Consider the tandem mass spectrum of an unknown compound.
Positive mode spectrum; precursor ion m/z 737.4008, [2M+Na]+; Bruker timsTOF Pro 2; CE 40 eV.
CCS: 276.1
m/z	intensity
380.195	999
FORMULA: C20H27N3O3
SMILES: COC1(C)CCCN(C(=O)NCc2cc3ccccc3n(C)c2=O)CC1
